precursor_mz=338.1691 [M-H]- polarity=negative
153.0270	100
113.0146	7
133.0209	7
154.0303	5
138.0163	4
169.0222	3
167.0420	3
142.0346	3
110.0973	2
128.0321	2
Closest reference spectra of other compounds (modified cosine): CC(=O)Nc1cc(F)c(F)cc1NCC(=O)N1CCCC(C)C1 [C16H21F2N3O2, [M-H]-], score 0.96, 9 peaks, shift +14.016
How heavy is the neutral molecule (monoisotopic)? 339.1758
Write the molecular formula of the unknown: C17H23F2N3O2
Which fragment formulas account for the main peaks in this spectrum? 169.0222 C7H3F2N2O-; 167.0420 C8H5F2N2-; 153.0270 C7H3F2N2-; 138.0163 C7H2F2N-; 133.0209 C7H2FN2-
Proposed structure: CC(=O)Nc1cc(F)c(F)cc1NCC(=O)N1C(C)CCCC1C
Instrument: Bruker timsTOF Pro 2
Energy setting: 60 eV
CCS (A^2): 176.7
